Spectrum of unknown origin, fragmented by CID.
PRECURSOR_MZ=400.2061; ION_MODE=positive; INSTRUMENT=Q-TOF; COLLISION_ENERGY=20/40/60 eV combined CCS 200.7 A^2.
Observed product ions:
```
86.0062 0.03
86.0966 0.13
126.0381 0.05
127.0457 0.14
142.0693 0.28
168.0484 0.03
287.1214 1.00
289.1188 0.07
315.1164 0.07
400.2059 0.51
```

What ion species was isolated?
[M+H]+
Mass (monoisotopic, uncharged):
399.1980
PRECURSOR_FORMULA:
C22H30N3O2S+
Exercise: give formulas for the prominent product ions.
315.1164 C17H19N2O2S+, 287.1214 C16H19N2OS+, 142.0693 C7H12NS+, 127.0457 C6H9NS+, 86.0966 C5H12N+
What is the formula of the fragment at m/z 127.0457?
C6H9NS+
What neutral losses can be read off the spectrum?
C5H11N (piperidine) to 315.1164
Write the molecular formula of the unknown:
C22H29N3O2S
Count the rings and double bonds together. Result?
10
Which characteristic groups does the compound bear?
amide; benzene ring; piperidine; thiazole
Resolved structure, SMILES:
CC(C)(C)c1ncsc1C(=O)NC(Cc1ccccc1)C(=O)N1CCCCC1
